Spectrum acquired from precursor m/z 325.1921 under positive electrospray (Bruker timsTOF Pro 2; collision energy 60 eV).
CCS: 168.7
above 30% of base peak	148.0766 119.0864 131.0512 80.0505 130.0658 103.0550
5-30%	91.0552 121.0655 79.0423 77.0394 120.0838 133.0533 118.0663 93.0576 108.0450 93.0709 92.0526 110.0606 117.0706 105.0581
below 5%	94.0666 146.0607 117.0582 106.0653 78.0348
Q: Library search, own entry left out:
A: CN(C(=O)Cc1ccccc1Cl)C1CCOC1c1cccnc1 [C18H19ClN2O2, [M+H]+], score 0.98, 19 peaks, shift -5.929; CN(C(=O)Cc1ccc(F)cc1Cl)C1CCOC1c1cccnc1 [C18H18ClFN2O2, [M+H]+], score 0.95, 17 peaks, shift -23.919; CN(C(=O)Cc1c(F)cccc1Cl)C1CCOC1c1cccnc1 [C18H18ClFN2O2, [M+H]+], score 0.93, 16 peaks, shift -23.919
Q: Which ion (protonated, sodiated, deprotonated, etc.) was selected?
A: [M+H]+
Q: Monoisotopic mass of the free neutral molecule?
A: 324.1838
Q: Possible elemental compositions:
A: C13H24N8S (+1.1 ppm), C20H24N2O2 (+3.2 ppm), C15H25ClN6 (+5.9 ppm); 27 CHNOPSFCl formulas within 10 ppm
Q: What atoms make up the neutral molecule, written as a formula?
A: C20H24N2O2
Q: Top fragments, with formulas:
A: 148.0766 C9H10NO+, 131.0512 C9H7O+, 119.0864 C9H11+
Q: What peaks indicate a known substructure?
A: 91.0552 = benzyl/tropylium; 77.0394 = phenyl
Q: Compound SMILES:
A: Cc1cccc(C)c1CC(=O)N(C)C1CCOC1c1cccnc1
Q: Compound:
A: 2-(2,6-dimethylphenyl)-N-methyl-N-[(2R,3S)-2-(pyridin-3-yl)oxolan-3-yl]acetamide
